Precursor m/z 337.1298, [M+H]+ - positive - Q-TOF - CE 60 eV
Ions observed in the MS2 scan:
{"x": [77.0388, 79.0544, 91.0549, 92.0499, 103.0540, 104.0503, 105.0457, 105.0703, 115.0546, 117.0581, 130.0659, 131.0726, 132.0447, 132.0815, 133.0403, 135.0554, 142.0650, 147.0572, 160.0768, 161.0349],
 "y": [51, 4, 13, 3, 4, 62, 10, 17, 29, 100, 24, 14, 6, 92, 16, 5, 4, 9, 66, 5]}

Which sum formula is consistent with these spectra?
C18H16N4O3
Enter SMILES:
O=C(NC1CC(=O)N(c2ccccc2)C1)c1ccc2[nH]c(=O)[nH]c2c1
